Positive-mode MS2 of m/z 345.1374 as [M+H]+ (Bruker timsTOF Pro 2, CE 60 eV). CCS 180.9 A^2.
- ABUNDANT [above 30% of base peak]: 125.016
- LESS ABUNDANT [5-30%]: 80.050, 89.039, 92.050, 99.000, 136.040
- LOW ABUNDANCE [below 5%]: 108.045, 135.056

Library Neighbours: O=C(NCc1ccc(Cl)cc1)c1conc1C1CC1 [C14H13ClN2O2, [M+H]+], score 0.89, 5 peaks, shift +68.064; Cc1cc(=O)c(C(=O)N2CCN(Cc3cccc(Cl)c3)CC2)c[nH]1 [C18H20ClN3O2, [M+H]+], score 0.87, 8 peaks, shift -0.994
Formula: C19H21ClN2O2
Fragments: 136.040 C7H6NO2+, 125.016 C7H6Cl+, 89.039 C7H5+
Diagnostic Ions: 125.016 = chlorobenzyl
Smiles: Cc1cc(=O)c(C(=O)N(Cc2ccccc2Cl)C2CCCC2)c[nH]1
